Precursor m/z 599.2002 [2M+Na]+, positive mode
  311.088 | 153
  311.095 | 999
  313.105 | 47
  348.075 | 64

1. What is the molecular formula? C14H16N4OS
2. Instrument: Bruker timsTOF Pro 2
3. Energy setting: 20 eV
4. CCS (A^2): 261.1
